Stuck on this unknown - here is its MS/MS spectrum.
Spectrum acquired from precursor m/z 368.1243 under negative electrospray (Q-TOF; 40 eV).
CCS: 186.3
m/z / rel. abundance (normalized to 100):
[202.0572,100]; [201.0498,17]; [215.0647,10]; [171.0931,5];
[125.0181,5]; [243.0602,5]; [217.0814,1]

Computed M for [M-H]-: 368.1243 + 1.0073 = 369.1316
Mass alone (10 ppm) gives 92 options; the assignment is C20H20FN3OS, error +1.3 ppm, RDBE 12.
Diagnostic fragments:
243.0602 C13H11N2OS-, loss of C7H8FN
215.0647 C12H11N2S-, loss of C8H8FNO
202.0572 C11H10N2S-, loss of C9H9FNO
171.0931 C11H11N2-, loss of C9H8FNOS
125.0181 C5H5N2S-, loss of C15H14FNO
Interpreted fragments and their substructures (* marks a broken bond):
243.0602 *C(=O)CSc1nc(Cc2ccccc2)c(C)[nH]1
215.0647 *CSc1nc(Cc2ccccc2)c(C)[nH]1
202.0572 *Sc1nc(Cc2ccccc2)c(C)[nH]1
171.0931 *c1nc(Cc2ccccc2)c(C)[nH]1
Formula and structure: C20H20FN3OS; Cc1[nH]c(SCC(=O)NCc2ccccc2F)nc1Cc1ccccc1
